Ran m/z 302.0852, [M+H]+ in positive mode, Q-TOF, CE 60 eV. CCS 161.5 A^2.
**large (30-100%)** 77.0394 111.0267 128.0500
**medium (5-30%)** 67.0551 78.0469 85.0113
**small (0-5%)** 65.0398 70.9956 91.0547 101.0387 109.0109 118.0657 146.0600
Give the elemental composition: C16H15NO3S. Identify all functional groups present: ester; lactam; benzene ring; thiophene. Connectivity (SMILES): O=C1CC(C(=O)OCCc2cccs2)c2ccccc2N1.
